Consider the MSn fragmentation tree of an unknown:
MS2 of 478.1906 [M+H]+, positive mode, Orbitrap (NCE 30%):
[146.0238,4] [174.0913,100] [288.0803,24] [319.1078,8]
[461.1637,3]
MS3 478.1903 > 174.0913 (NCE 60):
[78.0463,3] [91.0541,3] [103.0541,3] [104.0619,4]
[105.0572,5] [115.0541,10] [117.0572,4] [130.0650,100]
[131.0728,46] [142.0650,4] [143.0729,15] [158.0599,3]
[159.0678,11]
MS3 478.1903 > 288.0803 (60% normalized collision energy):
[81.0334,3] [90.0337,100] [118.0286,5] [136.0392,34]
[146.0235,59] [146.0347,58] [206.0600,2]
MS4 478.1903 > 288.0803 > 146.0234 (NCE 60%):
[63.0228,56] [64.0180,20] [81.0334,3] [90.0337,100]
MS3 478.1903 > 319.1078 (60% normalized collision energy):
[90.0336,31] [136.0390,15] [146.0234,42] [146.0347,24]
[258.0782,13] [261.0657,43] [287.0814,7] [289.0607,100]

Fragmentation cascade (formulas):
C25H28N5O3S+ -(C14H16N4O2S)-> C11H12NO+
C25H28N5O3S+ -(C11H14N2O)-> C14H14N3O2S+ -(C6H10N2S)-> C8H4NO2+
C25H28N5O3S+ -(C6H13N3S)-> C19H15N2O3+
{"formula": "C25H27N5O3S", "smiles": "COc1ccc2[nH]cc(CCNC(=O)c3cccc(NC(=O)c4nnc(CC(C)C)s4)c3)c2c1", "name": "N-(3-{[2-(5-METHOXY-1H-INDOL-3-YL)ETHYL]CARBAMOYL}PHENYL)-5-(2-METHYLPROPYL)-1,3,4-THIADIAZOLE-2-CARBOXAMIDE"}
